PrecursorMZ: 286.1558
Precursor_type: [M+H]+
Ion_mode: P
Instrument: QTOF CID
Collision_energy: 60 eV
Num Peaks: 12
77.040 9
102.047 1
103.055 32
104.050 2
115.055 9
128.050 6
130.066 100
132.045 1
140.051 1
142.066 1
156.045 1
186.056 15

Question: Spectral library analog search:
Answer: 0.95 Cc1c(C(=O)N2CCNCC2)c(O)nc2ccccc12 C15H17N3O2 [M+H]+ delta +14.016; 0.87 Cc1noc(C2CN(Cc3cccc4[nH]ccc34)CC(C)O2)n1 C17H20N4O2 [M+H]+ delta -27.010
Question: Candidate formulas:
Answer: C10H25Cl2N5 (-0.6 ppm), C8H21ClFN7O (+1.8 ppm), C16H19N3O2 (+2.8 ppm), C8H24ClN7S (-6.0 ppm), C9H24FN5S2 (+9.8 ppm); 21 CHNOPSFCl formulas within 10 ppm
Question: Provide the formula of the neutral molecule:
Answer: C16H19N3O2
Question: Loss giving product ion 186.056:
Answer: C5H12N2
Question: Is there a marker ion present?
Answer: 77.040 = phenyl
Question: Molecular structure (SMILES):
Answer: C1CC(N)CCN1C(=O)c1c(O)nc2ccccc2c1C
Question: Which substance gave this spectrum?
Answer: 3-(4-aminopiperidine-1-carbonyl)-4-methylquinolin-2-ol
